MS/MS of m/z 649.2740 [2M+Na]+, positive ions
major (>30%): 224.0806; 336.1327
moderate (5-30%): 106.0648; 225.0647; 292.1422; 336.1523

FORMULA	C17H19N3O3
SMILES	Cc1ccccc1-n1cc(C(=O)NC(C)(C(=O)O)C2CC2)cn1
INSTRUMENT	Bruker timsTOF Pro 2
COLLISION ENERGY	40 eV
CCS	262.2
